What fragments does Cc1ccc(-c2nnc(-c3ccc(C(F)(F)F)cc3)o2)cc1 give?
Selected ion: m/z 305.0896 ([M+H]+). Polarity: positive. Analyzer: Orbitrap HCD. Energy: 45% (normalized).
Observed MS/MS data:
91.0537 67 C7H7+
109.0642 31
118.0645 35
119.0485 999
144.0437 25 C9H6NO+
145.0255 25 C7H4F3+
173.0205 50
262.0835 319
305.0897 95 C16H12F3N2O+
